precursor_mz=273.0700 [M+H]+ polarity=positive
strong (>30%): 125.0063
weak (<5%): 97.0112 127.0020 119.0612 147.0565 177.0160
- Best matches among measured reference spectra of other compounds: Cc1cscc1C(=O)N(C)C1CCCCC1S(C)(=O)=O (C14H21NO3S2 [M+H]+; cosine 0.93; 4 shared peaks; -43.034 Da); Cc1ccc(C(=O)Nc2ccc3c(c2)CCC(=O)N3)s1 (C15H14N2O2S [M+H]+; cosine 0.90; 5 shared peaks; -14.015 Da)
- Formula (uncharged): C14H12N2O2S
- Formula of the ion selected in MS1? C14H13N2O2S+
- Canonical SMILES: Cc1ccc(C(=O)N2CC(=O)Nc3ccccc32)s1
- Which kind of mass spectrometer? Bruker timsTOF Pro 2
- CE: 40 eV
- CCS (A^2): 158.5
